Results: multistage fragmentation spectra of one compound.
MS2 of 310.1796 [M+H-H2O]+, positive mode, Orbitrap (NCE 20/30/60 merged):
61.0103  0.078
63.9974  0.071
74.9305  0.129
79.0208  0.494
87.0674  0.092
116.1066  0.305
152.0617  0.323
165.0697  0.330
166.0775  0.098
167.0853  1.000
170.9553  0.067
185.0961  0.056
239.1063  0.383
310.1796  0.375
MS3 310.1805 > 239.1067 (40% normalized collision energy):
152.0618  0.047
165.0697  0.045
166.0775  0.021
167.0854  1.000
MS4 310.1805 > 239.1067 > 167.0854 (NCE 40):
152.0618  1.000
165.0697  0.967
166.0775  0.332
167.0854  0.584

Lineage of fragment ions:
C20H24NO2+ -(C4H9N)-> C16H15O2+ -(C3H4O2)-> C13H11+
Identify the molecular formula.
C20H25NO3
Top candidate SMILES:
CCN(CC)CCOC(=O)C(O)(c1ccccc1)c1ccccc1
Name:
Benactyzine
